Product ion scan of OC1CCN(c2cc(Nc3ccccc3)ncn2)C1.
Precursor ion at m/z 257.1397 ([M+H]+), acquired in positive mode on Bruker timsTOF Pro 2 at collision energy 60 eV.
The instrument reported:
x=77.039 y=100 C6H5+ | x=92.050 y=26 C6H6N+ | x=93.057 y=24 C6H7N+ | x=116.050 y=25 | x=128.050 y=28 | x=130.066 y=25 | x=143.061 y=53 | x=157.076 y=26
